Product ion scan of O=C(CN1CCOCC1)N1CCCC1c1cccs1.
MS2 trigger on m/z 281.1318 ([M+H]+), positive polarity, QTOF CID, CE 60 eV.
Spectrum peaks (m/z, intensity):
#m/z|rel. int.|Ion
70.0652|0.18|C4H8N+
72.0810|0.09|C4H10N+
97.0111|0.03|C5H5S+
100.0759|1.00|C5H10NO+
CCS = 162.0
